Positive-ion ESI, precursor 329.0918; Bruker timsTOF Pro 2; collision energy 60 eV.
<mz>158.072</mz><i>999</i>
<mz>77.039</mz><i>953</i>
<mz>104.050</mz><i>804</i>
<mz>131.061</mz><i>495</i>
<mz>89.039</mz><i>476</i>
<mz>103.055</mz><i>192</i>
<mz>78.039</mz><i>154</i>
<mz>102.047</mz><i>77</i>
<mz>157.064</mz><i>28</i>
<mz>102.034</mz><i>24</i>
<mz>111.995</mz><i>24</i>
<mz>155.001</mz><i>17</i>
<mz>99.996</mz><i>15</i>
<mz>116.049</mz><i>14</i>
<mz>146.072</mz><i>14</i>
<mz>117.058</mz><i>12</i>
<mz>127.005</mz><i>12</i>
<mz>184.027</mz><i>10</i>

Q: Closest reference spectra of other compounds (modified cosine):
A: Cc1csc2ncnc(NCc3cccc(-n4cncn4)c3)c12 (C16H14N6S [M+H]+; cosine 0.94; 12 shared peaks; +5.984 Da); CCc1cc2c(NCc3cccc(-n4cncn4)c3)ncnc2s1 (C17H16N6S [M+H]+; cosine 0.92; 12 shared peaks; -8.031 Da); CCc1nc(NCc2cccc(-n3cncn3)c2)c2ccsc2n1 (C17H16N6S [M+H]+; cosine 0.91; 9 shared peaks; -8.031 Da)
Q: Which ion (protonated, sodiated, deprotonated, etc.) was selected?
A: [M+H]+
Q: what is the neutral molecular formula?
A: C15H13ClN6O
Q: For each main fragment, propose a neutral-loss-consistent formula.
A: 158.072 C9H8N3+; 104.050 C7H6N+; 89.039 C7H5+; 77.039 C6H5+
Q: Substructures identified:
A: amide, benzene ring, pyridine, aryl chloride
Q: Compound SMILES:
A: NC(=O)c1cnc(NCc2cccc(-n3cncn3)c2)c(Cl)c1
